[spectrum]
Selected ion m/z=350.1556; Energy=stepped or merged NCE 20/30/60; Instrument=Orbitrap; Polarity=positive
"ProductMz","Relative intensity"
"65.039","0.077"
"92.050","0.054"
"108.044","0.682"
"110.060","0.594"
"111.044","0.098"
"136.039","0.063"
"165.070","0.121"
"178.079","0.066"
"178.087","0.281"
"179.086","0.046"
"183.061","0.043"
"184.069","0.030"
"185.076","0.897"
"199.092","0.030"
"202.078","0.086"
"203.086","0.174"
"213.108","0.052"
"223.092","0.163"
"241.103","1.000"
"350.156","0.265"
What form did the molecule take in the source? [M+H]+
What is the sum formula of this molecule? C22H20FNO2
What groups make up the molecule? amide; phenol; benzene ring; aryl fluoride
Common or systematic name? CMPD1
Output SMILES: O=C(CCCc1ccc(-c2ccccc2F)cc1)Nc1ccc(O)cc1
